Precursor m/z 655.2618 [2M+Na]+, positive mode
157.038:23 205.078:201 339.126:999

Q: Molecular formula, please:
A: C16H20N4OS
Q: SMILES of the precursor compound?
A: c12nc(C)sc1CCCC2CNC(=O)Nc1cnccc1C
Q: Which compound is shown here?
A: 3-[(2-methyl-4,5,6,7-tetrahydro-1,3-benzothiazol-4-yl)methyl]-1-(4-methylpyridin-3-yl)urea
Q: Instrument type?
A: Bruker timsTOF Pro 2
Q: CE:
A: stepped 20/40/60 eV
Q: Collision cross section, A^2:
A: 249.3
